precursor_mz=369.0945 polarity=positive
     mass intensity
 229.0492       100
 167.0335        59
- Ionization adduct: [M+Na]+
- Mass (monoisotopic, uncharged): 346.1053
- What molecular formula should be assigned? C18H18O7
- Fragmentation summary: 167.0335 C8H7O4+
- Name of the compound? Monomethylsulochrin
- Resolved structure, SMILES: Oc1cc(C)cc(OC)c1C(=O)c1c(OC)cc(O)cc1C(=O)OC
- Which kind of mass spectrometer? Orbitrap ID-X
- Energy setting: 60% (normalized)
